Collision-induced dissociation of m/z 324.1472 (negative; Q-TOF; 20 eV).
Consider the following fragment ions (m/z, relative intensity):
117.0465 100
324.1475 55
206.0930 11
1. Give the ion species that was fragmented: [M-H]-
2. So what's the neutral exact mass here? 325.1539
3. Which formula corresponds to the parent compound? C17H19N5O2
4. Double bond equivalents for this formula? 11
5. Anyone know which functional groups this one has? amide; pyridine; imidazole; pyrazole
6. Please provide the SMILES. Cn1cc(C2OCCCC2NC(=O)c2cccc3nccn23)cn1
